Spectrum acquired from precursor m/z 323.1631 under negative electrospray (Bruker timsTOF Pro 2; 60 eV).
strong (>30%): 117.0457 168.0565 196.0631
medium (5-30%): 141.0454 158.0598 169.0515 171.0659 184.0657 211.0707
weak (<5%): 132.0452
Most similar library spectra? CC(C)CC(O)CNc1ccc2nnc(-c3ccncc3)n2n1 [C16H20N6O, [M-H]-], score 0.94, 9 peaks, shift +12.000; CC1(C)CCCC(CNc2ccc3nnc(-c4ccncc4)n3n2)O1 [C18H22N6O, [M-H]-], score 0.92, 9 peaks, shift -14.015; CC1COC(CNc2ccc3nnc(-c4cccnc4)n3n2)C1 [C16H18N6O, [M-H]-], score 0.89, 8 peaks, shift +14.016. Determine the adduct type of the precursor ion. [M-H]-. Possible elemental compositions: C9H22ClFN10 (+0.7 ppm), C17H20N6O (+1.6 ppm), C15H25N4O2P (-3.5 ppm), C12H20F4N6 (+5.6 ppm); 35 CHNOPSFCl formulas within 10 ppm. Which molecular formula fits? C17H20N6O. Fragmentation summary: 196.0631 C10H6N5-; 171.0659 C9H7N4-; 169.0515 C9H5N4-. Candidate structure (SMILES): CC1(C)CCC(CNc2ccc3nnc(-c4cccnc4)n3n2)O1.
